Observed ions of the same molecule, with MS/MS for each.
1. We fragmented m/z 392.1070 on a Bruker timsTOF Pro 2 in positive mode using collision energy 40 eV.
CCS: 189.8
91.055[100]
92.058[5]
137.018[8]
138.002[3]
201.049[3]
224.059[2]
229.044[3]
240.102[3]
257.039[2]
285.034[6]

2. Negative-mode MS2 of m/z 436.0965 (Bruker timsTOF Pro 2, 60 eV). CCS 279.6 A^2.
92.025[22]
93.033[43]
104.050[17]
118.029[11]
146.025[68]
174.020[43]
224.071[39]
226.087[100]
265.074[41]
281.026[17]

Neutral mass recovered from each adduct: 391.0997 from 392.1070 as [M+H]+; 391.0983 from 436.0965 as [M+HCOO]-.
Based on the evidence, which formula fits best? C21H17N3O3S. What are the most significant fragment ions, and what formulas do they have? from the [M+H]+ precursor, 285.034 C14H9N2O3S+; 229.044 C12H9N2OS+; 137.018 C6H5N2S+; 91.055 C7H7+. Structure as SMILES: O=C(NCc1ccccc1)c1cccc(OCc2nc(-c3ccsc3)no2)c1.
